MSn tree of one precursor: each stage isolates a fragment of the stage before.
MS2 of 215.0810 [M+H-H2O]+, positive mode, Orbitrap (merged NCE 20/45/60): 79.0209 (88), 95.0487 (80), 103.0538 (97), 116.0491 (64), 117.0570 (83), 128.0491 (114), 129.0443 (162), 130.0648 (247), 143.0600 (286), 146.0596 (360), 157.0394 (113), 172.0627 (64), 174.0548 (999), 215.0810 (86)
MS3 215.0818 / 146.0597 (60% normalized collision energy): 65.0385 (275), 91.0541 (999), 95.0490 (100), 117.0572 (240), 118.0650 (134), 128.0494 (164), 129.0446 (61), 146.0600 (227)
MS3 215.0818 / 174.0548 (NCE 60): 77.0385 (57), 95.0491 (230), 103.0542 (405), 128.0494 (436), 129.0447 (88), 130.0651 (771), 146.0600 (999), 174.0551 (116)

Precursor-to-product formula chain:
C12H11N2O2+, minus C2H3N gives C10H8NO2+
{"formula": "C12H12N2O3", "name": "1-(2-methoxy-5-methylphenyl)-1H-pyrazole-3-carboxylic acid", "smiles": "COc1ccc(C)cc1-n1ccc(C(=O)O)n1"}
